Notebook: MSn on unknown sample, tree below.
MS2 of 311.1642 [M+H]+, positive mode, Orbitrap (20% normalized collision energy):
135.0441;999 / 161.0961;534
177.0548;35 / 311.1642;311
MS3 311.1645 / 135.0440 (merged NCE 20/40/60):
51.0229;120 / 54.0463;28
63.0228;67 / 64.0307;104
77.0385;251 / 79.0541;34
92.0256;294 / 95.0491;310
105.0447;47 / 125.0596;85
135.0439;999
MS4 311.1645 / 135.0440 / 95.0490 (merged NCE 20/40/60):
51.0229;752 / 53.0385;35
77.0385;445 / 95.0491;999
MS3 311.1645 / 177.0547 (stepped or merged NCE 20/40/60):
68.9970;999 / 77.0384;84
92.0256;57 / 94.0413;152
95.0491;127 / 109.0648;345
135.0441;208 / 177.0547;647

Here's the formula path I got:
C20H23O3+, minus C12H16O gives C8H7O2+, minus C2O gives C6H7O+
C20H23O3+, minus C10H14 gives C10H9O3+
{"formula": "C20H22O3", "class": "Chalcones and dihydrochalcones", "smiles": "COc1ccc(C(=O)CC(=O)c2ccc(C(C)(C)C)cc2)cc1", "name": "Avobenzone"}
